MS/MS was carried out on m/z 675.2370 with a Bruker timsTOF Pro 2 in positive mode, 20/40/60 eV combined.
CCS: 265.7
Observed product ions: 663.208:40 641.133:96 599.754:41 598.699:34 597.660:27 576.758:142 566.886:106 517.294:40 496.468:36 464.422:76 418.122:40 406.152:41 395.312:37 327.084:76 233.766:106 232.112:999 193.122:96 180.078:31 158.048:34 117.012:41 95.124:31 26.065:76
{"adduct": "[2M+Na]+", "formula": "C16H17F3N2O2", "fragments": "180.078 C11H11NNa+", "smiles": "O=C(CNC(=O)C1CC1)NC1CC1c1ccccc1C(F)(F)F"}
